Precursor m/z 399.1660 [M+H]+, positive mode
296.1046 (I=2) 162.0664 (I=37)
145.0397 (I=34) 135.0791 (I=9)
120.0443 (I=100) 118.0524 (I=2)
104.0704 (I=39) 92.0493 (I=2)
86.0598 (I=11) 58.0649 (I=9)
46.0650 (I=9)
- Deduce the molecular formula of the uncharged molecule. C20H22N4O5
- Annotate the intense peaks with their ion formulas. 162.0664 C8H8N3O+; 145.0397 C8H5N2O+; 104.0704 C4H10NO2+
- Class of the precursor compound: Depsides and depsidones
- 2D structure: CN(C)C(=O)COC(=O)Cc1ccc(OC(=O)c2ccc(N=C(N)N)cc2)cc1
- What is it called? Camostat Mesilate
- Instrument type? Orbitrap ID-X
- Collision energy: NCE 60%
